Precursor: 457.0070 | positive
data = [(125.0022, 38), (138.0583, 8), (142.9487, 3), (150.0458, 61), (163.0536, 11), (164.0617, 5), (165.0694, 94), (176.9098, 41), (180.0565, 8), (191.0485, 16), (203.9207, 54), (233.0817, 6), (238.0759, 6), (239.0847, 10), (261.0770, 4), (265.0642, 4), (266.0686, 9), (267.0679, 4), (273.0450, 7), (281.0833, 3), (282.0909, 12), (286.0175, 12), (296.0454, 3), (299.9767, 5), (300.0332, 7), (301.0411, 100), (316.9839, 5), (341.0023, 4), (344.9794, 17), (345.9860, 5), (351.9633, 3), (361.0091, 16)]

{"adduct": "[M+H]+", "formula": "C17H15BrClFN4O3", "fragments": "361.0091 C15H11BrFN4O+, 203.9207 C6H4BrClN+, 180.0565 C8H7FN3O+", "rdbe": "11", "class": "Organoheterocyclic compounds > Benzimidazoles", "name": "Selumetinib", "smiles": "Cn1cnc2c(F)c(Nc3ccc(Br)cc3Cl)c(C(=O)NOCCO)cc21", "instrument": "Orbitrap ID-X", "collision_energy": "NCE 60%"}
